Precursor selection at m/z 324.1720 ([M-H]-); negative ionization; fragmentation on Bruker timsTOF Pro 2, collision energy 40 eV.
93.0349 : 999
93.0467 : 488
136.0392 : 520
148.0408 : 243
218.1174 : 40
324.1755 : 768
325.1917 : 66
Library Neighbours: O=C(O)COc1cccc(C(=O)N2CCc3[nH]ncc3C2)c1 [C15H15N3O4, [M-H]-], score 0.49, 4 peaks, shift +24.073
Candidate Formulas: C10H25FN7O2P (+0.4 ppm), C19H23N3O2 (+0.8 ppm), C15H19N9 (+9.0 ppm); 28 CHNOPSFCl formulas within 10 ppm
Formula: C19H23N3O2
Groups: amide; phenol; benzene ring; pyridine; piperidine
Smiles: O=C(NCCC1CCN(c2ccncc2)CC1)c1cccc(O)c1
